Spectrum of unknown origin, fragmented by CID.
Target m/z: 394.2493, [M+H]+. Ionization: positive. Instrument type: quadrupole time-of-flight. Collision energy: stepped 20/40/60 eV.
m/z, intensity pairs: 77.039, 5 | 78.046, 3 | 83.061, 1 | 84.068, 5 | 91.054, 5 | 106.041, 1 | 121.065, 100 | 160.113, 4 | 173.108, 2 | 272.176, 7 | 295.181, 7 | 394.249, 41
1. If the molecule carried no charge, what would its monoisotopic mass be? 393.2416
2. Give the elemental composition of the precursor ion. C24H32N3O2+
3. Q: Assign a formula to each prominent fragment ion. 295.181 C19H23N2O+; 272.176 C16H22N3O+; 160.113 C11H14N+; 121.065 C8H9O+; 91.054 C7H7+; 84.068 C4H8N2+; 77.039 C6H5+
4. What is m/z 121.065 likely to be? C8H9O+
5. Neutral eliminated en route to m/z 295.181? C5H9NO
6. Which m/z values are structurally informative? 121.065 = methoxybenzyl; 91.054 = benzyl/tropylium; 77.039 = phenyl
7. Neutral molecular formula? C24H31N3O2
8. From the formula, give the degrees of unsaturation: 11
9. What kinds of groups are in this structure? amide, methoxy, tertiary amine, benzene ring, piperazine, pyrrolidine
10. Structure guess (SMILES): COc1ccc(CN2CCN(C(C(=O)N3CCCC3)c3ccccc3)CC2)cc1
